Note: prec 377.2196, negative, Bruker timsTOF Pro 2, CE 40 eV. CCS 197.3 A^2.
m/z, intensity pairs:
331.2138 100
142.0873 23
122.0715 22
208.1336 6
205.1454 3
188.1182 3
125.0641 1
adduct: [M+HCOO]-
formula: C18H28N4O2
smiles: Cc1cc(N2CCCC2CNC(=O)C2(C)CCOCC2)nc(C)n1
